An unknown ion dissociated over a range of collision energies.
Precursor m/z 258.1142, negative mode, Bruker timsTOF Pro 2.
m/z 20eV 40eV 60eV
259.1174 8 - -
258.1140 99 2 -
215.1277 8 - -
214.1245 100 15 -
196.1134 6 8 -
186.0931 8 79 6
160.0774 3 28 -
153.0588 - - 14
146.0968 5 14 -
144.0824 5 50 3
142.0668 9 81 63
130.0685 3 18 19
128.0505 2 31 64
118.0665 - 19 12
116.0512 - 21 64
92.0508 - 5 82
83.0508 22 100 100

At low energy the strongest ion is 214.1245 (C14H16NO-), but at high energy 83.0508 (C5H7O-) outgrows it.
{"adduct": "[M-H]-", "formula": "C15H17NO3", "smiles": "O=C(O)CC1CCN(C(=O)C2CC2)c2ccccc21"}
